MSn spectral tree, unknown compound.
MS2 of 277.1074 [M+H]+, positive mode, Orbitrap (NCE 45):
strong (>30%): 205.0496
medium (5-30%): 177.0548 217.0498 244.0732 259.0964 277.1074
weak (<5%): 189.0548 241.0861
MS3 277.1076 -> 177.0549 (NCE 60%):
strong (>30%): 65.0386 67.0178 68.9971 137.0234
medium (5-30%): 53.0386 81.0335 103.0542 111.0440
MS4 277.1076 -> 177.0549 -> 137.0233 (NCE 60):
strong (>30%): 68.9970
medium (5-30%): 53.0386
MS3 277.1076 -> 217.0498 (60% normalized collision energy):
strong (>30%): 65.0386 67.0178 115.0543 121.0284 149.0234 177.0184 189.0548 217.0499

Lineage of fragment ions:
C15H17O5+ -(C5H8O2)-> C10H9O3+ -(C3H4)-> C7H5O3+
C15H17O5+ -(C3H8O)-> C12H9O4+
What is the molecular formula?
C15H16O5
Which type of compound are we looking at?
1-benzopyrans
Pathway/superclass/class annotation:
Polyketides > Chromanes
Deduced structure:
Cc1cc(=O)c2c(O)c3c(cc2o1)OC(C(C)(C)O)C3
Which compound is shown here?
Visammiol
